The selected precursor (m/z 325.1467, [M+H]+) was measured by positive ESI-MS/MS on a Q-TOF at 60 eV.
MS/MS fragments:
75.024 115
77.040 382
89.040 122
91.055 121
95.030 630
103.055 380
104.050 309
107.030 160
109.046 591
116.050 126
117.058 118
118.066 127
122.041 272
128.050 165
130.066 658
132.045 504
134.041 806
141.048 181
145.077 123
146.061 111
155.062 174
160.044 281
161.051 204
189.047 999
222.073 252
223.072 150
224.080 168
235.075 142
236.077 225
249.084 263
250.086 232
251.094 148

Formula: C18H17FN4O
Smiles: CNCc1cccc(NC(=O)c2ccn(-c3ccc(F)cc3)n2)c1
